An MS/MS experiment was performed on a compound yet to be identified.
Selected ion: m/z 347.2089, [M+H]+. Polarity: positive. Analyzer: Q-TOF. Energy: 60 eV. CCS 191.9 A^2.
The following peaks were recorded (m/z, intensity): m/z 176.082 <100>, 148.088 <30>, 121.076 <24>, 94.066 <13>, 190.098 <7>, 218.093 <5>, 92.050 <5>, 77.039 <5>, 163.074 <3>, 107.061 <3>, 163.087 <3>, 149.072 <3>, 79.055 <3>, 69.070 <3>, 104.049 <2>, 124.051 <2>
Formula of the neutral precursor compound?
C18H26N4O3
Structure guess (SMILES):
Cc1nc2cc(O)nn2c(C)c1CCC(=O)NC1CC(C)OC(C)C1
